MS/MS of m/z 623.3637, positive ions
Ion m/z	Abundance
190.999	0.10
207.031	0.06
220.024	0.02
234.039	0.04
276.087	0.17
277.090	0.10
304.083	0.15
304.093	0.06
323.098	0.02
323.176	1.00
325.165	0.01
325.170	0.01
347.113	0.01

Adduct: [2M+Na]+
Neutral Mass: 300.1871
Formula: C15H28N2O2S
Instrument: Bruker timsTOF Pro 2
Collision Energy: 20/40/60 eV combined
Ccs: 234.6
